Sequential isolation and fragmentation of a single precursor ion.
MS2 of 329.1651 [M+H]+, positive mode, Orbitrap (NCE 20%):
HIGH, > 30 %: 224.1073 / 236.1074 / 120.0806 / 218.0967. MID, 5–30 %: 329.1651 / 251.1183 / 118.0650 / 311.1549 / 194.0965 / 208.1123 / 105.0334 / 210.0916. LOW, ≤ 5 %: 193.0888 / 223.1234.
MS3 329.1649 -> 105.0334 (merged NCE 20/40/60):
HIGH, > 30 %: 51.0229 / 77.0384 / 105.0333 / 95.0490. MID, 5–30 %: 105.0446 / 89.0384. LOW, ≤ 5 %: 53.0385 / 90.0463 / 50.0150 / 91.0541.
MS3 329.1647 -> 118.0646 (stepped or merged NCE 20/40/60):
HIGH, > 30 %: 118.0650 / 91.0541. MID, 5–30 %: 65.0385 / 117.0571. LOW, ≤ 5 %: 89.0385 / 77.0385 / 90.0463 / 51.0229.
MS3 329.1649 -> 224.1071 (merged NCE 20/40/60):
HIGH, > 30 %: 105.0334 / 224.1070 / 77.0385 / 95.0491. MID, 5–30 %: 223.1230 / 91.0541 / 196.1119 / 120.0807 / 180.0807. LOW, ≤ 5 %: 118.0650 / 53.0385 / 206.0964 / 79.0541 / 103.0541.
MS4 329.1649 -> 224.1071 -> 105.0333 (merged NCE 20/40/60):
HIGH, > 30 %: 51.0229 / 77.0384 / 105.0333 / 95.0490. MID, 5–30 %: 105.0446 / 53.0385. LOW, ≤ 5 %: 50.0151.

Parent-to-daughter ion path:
C22H21N2O+ -(C15H16N2)-> C7H5O+
C22H21N2O+ -(C14H13NO)-> C8H8N+
C22H21N2O+ -(C7H7N)-> C15H14NO+ -(C8H9N)-> C7H5O+
{"formula": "C22H20N2O", "smiles": "O=C(c1ccccc1)C1N(c2ccccc2)CCN1c1ccccc1", "name": "(1,3-Diphenyl-2-imidazolidinyl)(phenyl)methanone"}
